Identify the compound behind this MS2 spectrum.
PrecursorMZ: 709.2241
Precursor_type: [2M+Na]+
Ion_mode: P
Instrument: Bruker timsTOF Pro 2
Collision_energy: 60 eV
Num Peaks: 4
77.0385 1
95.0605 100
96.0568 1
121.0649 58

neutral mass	343.1168
precursor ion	C34H34N6NaO10+
fragments	121.0649 C8H9O+; 95.0605 C5H7N2+
formula	C17H17N3O5
rdbe	11
groups	ester, methoxy, benzene ring, pyrazole
smiles	COc1ccc(OC)c(-c2cc(C(=O)OCc3cnn(C)c3)no2)c1
